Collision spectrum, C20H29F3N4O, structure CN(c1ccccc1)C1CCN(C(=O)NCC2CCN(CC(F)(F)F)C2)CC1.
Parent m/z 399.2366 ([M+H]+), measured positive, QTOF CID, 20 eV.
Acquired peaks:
84.0809 : 0.07 <C5H10N+>, 164.0683 : 0.02 <C7H9F3N+>, 191.1547 : 0.74 <C12H19N2+>, 209.0902 : 1.00 <C8H12F3N2O+>, 399.2380 : 0.46 <C20H30F3N4O+>
CCS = 191.2
